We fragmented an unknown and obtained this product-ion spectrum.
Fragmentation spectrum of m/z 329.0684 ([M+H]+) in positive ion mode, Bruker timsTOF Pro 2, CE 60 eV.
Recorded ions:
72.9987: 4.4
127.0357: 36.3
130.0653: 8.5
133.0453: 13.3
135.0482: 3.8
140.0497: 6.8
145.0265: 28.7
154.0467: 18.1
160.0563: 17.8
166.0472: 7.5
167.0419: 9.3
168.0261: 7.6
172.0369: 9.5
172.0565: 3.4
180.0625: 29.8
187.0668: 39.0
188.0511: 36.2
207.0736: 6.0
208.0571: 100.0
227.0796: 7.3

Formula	C13H11F3N4OS
Smiles	O=C1C(Sc2cnn[nH]2)CCN1c1ccccc1C(F)(F)F
Name	3-(1H-1,2,3-triazol-5-ylsulfanyl)-1-[2-(trifluoromethyl)phenyl]pyrrolidin-2-one
